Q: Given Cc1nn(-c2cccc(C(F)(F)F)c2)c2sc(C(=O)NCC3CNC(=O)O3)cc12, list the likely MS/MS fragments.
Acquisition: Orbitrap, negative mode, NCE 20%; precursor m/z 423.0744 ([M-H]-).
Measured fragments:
41.998 28 CNO-
84.009 40 C3H2NO2-
96.009 9 C4H2NO2-
98.024 7 C4H4NO2-
141.030 100
281.037 14 C13H8F3N2S-
324.043 4 C14H9F3N3OS-
379.086 3 C17H14F3N4OS-
423.076 11 C18H14F3N4O3S-
